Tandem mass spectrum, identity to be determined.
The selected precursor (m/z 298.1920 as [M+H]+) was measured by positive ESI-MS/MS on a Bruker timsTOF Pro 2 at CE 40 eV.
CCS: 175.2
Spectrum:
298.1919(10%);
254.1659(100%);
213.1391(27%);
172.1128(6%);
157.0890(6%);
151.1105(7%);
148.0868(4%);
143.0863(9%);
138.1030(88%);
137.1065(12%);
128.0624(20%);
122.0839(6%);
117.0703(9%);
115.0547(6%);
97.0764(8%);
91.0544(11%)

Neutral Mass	297.1841
Formula	C18H23N3O
Rdbe	9
Groups	alcohol, aniline nitrogen, benzene ring, pyrimidine
Name	(1s,3s)-3-phenyl-3-{[(2,5,6-trimethylpyrimidin-4-yl)amino]methyl}cyclobutan-1-ol
Smiles	Cc1nc(C)c(C)c(NCC2(c3ccccc3)CC(O)C2)n1
